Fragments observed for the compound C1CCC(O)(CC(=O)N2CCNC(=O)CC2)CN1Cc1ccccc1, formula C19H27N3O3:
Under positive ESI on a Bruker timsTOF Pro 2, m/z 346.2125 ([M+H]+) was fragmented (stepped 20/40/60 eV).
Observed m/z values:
| m/z | rel. int. |
|---|---|
| 80.049 | 2 |
| 91.054 | 86 |
| 96.081 | 21 |
| 120.081 | 2 |
| 123.068 | 3 |
| 186.128 | 34 |
| 190.123 | 2 |
| 214.123 | 5 |
| 221.129 | 4 |
| 328.202 | 29 |
| 346.213 | 100 |
Ion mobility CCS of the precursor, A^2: 177.7
